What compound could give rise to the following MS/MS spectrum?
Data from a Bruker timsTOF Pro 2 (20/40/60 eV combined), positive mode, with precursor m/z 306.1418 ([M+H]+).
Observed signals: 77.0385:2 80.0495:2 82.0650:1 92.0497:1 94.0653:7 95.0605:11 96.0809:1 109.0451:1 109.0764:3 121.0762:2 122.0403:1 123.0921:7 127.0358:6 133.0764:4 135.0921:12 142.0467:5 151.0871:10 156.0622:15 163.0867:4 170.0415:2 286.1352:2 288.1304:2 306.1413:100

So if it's [M+H]+, the molecule itself is 306.1418 - 1.0073 = 305.1345 Da.
Candidates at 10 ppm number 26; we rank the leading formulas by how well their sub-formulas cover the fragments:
C16H17F2N3O +1.8 ppm, 100%
C13H18F3N3O2 -1.9 ppm, 96%
C13H21F2N3OS -9.2 ppm, 96%
Top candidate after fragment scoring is C16H17F2N3O at +1.8 ppm with RDBE 9.
Peak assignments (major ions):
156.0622 C8H8F2N+, loss of C8H10N2O
151.0871 C8H11N2O+, loss of C8H7F2N
142.0467 C7H6F2N+, loss of C9H12N2O
135.0921 C8H11N2+, loss of C8H7F2NO
133.0764 C8H9N2+, loss of C8H9F2NO
127.0358 C7H5F2+, loss of C9H13N3O
123.0921 C7H11N2+, loss of C9H7F2NO
95.0605 C5H7N2+, loss of C11H11F2NO
94.0653 C6H8N+, loss of C10H10F2N2O
These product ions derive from Cc1ncc2n1CC(C(=O)Nc1cccc(C(F)F)c1)CC2, molecular formula C16H17F2N3O.
